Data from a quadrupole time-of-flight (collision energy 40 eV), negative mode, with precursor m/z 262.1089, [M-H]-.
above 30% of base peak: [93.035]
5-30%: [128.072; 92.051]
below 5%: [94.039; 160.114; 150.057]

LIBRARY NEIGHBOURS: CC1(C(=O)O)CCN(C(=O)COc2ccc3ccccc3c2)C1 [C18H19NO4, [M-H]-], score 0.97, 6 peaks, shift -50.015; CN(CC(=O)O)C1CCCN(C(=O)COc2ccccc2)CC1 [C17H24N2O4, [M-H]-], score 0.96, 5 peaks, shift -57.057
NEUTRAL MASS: 263.1158
CANDIDATE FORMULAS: C14H17NO4 (+1.6 ppm), C8H18N5O3P (+5.5 ppm), C9H17F4NO3 (+6.5 ppm), C15H18FNS (+6.8 ppm), C12H14FN5O (-7.8 ppm); 14 CHNOPSFCl formulas within 10 ppm
FORMULA: C14H17NO4
PRECURSOR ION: C14H16NO4-
FRAGMENTS: 128.072 C6H10NO2-; 93.035 C6H5O-; 92.051 C6H6N-
RDBE: 7
SMILES: O=C(O)C1CCCN(C(=O)COc2ccccc2)C1
